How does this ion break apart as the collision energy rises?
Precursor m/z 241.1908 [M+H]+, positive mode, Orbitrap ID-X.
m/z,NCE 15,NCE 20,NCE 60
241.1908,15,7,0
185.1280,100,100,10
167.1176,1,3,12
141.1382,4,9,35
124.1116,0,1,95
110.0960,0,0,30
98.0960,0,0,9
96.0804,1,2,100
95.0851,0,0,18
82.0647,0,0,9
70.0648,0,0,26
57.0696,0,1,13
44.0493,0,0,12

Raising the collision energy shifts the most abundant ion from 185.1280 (C9H17N2O2+) to 96.0804 (C6H10N+).
1. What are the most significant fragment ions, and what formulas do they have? 185.1280 C9H17N2O2+; 167.1176 C9H15N2O+; 141.1382 C8H17N2+; 124.1116 C8H14N+; 110.0960 C7H12N+; 96.0804 C6H10N+; 95.0851 C7H11+; 70.0648 C4H8N+
2. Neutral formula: C13H24N2O2
3. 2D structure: C(C)(C)(C)OC(=O)N1CCC2NCCCC2C1
